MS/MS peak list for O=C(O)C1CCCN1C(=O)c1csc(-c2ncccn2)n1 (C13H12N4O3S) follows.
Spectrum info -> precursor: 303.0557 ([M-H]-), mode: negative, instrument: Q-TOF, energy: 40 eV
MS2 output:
Ion m/z	Rel. Int.
94.028	0.07
94.042	0.09
123.003	0.07
125.998	0.07
154.033	1.00
259.069	0.07
